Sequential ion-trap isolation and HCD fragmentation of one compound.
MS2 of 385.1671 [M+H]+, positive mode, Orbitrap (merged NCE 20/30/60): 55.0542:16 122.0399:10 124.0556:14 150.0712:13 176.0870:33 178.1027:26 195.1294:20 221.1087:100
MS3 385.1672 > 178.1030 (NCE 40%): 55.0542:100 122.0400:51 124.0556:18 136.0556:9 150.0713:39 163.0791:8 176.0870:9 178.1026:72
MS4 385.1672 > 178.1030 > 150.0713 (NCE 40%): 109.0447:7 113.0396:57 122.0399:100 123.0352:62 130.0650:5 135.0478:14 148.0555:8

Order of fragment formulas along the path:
C20H22FN4O3+ -(C9H9N3O3)-> C11H13FN+ -(C2H4)-> C9H9FN+
From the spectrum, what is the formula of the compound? C20H21FN4O3
Can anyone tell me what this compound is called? 1-{[1-(4-fluorophenyl)pyrrolidin-3-yl]methyl}-3-(3-methyl-2-oxo-2,3-dihydro-1,3-benzoxazol-6-yl)urea
Proposed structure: Cn1c(=O)oc2cc(NC(=O)NCC3CCN(c4ccc(F)cc4)C3)ccc21
